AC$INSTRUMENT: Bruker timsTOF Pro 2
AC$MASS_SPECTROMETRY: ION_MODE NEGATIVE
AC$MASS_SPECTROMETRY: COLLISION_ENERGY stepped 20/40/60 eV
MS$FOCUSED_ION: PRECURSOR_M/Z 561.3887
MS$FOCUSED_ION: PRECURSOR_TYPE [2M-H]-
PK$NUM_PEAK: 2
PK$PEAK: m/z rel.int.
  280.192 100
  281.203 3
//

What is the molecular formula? C16H27NO3. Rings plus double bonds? 4.
